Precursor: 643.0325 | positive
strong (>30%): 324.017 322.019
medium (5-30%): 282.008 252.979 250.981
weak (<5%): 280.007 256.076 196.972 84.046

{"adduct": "[2M+H]+", "neutral_mass": "321.0113", "formula": "C13H12BrN3O2", "precursor_ion": "C26H25Br2N6O4+", "smiles": "CC(=O)N1CC(c2nc(-c3ccccc3Br)no2)C1", "instrument": "Bruker timsTOF Pro 2", "collision_energy": "stepped 20/40/60 eV", "ccs": "221.6"}
